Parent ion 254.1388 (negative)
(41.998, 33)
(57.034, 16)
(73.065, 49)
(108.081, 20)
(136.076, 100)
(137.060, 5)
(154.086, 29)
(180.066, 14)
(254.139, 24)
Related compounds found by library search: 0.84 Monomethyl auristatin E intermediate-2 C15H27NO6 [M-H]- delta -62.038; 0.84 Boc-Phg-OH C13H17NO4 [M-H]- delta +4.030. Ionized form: [M-H]-. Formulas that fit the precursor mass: C7H22N5O3P (+0.2 ppm), C8H22ClN5O2 (-0.5 ppm), C14H22FNS (+1.5 ppm), C11H23F2NOS (-3.0 ppm), C13H21NO4 (-3.8 ppm). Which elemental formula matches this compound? C13H21NO4. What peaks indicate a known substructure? 41.998 = cyanate. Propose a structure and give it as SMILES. C=CCC1(C(=O)O)CCCN1C(=O)OC(C)(C)C. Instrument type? Orbitrap ID-X. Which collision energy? NCE 30.
